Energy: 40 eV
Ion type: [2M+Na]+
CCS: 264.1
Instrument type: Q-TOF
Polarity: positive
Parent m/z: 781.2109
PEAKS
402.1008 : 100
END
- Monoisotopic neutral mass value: 379.1103
- What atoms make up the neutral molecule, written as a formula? C19H17N5O2S
